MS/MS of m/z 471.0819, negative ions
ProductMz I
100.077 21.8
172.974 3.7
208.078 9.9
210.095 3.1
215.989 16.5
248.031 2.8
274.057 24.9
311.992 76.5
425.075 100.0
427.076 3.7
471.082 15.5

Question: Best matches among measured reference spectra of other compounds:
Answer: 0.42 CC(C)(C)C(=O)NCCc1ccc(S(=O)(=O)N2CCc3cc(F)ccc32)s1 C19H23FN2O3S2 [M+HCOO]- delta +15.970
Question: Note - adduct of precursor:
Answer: [M+HCOO]-
Question: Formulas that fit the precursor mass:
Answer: C19H23ClN2O3S2 (-0.4 ppm), C15H27ClF3O2PS2 (+1.5 ppm), C14H14F4N4O7 (+9.0 ppm), C23H23O2PS2 (-9.4 ppm); 299 CHNOPSFCl formulas within 10 ppm
Question: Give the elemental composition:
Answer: C19H23ClN2O3S2
Question: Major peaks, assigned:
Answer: 425.075 C19H22ClN2O3S2-, 311.992 C13H11ClNO2S2-, 274.057 C11H16NO3S2-, 215.989 C8H7ClNO2S-, 210.095 C11H16NOS-, 172.974 C6H5O2S2-, 100.077 C5H10NO-
Question: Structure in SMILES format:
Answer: CC(C)(C)C(=O)NCCc1ccc(S(=O)(=O)N2CCc3c(Cl)cccc32)s1
Question: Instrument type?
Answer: Bruker timsTOF Pro 2
Question: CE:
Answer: 20 eV
Question: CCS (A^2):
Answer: 196.9
